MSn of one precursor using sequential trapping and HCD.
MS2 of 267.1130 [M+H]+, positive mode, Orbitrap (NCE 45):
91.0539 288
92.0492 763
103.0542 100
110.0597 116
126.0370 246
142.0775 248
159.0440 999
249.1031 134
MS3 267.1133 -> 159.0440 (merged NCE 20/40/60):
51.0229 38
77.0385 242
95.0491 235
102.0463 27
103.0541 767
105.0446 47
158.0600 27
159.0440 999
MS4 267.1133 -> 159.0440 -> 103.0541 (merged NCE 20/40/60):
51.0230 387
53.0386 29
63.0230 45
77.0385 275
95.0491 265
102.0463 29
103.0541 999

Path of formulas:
C16H15N2O2+ -(C6H8N2)-> C10H7O2+ -(C2O2)-> C8H7+
formula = C16H14N2O2
smiles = Cc1cccc2cc(C(=O)NCc3cccnc3)oc12
